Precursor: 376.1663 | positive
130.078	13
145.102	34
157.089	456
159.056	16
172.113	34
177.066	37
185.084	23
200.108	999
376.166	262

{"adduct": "[M+H]+", "formula": "C22H21N3O3", "fragments": "200.108 C13H14NO+, 177.066 C9H9N2O2+, 172.113 C12H14N+, 157.089 C11H11N+", "groups": "ester; benzene ring; pyridine; indole; pyrimidine", "name": "{4-oxo-4H-pyrido[1,2-a]pyrimidin-2-yl}methyl 6-tert-butyl-1H-indole-2-carboxylate", "smiles": "CC(C)(C)c1ccc2cc(C(=O)OCc3cc(=O)n4ccccc4n3)[nH]c2c1", "instrument": "Bruker timsTOF Pro 2", "collision_energy": "stepped 20/40/60 eV", "ccs": "202.7"}
